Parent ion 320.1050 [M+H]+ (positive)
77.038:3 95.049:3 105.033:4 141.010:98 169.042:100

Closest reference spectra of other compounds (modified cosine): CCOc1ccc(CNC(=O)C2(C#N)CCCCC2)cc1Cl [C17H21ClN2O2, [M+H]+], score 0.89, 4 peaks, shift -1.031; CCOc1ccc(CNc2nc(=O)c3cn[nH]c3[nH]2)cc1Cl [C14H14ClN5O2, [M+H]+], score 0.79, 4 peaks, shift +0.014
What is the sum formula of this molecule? C17H18ClNO3
Assign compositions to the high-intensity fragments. 169.042 C9H10ClO+, 141.010 C7H6ClO+, 105.033 C7H5O+
Any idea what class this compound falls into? Benzoic acids and derivatives
Name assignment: 4-{[(3-chloro-4-ethoxybenzyl)amino]methyl}benzoic acid
Which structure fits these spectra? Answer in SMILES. C(NCc1ccc(OCC)c(Cl)c1)c1ccc(C(=O)O)cc1
MS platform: Orbitrap ID-X
Energy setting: merged NCE 15/20/60
